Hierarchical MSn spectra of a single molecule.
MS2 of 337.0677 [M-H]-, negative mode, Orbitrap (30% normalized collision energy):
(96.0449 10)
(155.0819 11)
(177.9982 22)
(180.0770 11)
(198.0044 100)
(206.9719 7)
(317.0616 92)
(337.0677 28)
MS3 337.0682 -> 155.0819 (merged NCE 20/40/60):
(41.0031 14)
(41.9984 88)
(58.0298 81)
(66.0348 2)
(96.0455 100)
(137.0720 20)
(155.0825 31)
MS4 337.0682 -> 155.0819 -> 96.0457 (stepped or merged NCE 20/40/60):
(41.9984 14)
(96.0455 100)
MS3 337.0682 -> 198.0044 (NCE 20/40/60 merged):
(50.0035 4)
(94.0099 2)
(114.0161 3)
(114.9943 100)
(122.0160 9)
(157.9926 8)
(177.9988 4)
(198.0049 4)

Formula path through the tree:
C12H13ClF3N4O2- -(C5H2ClF3N2)-> C7H11N2O2- -(C2H5NO)-> C5H6NO-
C12H13ClF3N4O2- -(C7H9NO2)-> C5H4ClF3N3-
1. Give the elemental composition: C12H14ClF3N4O2
2. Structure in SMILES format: FC(F)(F)Cn1cc(Cl)c(NC(=O)CC2CCCC(=O)N2)n1
